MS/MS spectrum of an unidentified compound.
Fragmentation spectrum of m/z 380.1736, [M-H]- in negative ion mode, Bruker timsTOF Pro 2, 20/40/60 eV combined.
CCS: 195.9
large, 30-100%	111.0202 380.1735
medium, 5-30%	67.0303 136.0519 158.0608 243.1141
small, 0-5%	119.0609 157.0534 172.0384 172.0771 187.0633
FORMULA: C20H23N5O3
SMILES: c1cc(C(=O)N2CCOCC2c2c(C)nn(-c3cccc(OC)c3)c2C)n[nH]1
